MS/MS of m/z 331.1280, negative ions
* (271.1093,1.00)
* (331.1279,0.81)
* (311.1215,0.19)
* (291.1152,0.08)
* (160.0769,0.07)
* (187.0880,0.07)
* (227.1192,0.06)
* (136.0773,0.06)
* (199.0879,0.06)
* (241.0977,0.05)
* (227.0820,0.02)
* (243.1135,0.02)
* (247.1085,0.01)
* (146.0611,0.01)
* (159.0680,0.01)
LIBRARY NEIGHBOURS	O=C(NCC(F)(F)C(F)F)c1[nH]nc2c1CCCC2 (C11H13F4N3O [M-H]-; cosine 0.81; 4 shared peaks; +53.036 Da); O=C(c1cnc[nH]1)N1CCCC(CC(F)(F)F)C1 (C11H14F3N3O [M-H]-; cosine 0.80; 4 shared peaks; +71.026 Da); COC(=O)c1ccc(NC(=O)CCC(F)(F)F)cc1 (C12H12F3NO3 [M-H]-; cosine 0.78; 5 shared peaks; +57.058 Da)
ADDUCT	[M-H]-
CANDIDATE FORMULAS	C15H19F3N2O3 (+1.5 ppm), C21H20N2S (+1.7 ppm), C14H25N2O3PS (+8.8 ppm); 60 CHNOPSFCl formulas within 10 ppm
FORMULA	C15H19F3N2O3
NEUTRAL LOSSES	FH (hydrogen fluoride) to 311.1215
GROUPS	amide; phenol; tertiary amine; benzene ring; morpholine; trifluoromethyl
NAME	N-(5-ethyl-2-hydroxyphenyl)-4-(2,2,2-trifluoroethyl)morpholine-3-carboxamide
SMILES	c1(O)ccc(CC)cc1NC(=O)C1COCCN1CC(F)(F)F
INSTRUMENT	Bruker timsTOF Pro 2
COLLISION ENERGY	20 eV
CCS	175.3
